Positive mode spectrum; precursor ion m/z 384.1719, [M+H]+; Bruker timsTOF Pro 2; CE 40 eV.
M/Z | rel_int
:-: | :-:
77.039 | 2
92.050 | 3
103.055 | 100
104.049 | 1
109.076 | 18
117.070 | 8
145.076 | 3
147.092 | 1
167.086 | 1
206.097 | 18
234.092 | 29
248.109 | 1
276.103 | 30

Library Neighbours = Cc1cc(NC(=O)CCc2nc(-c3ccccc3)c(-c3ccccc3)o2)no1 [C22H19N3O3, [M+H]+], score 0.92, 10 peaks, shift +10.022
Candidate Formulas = C11H20F3N9O3 (+1.3 ppm), C18H23F2N3O4 (-2.7 ppm), C24H21N3O2 (+3.3 ppm), C19H21F4N3O (+6.7 ppm), C9H19F6N9O (+7.7 ppm); 83 CHNOPSFCl formulas within 10 ppm
Formula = C24H21N3O2
Smiles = Cc1ccnc(NC(=O)CCc2nc(-c3ccccc3)c(-c3ccccc3)o2)c1
Name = 3-(4,5-diphenyl-1,3-oxazol-2-yl)-N-(4-methylpyridin-2-yl)propanamide
